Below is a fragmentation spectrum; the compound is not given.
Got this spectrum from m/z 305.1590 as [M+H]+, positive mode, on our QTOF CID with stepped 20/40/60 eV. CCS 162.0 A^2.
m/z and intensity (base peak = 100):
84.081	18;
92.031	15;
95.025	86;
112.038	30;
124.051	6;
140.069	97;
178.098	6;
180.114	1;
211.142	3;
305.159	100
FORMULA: C13H19F3N4O
SMILES: CCN(CC1CCN(C(=O)c2cc[nH]n2)C1)CC(F)(F)F
NAME: ethyl({[1-(1H-pyrazole-3-carbonyl)pyrrolidin-3-yl]methyl})(2,2,2-trifluoroethyl)amine
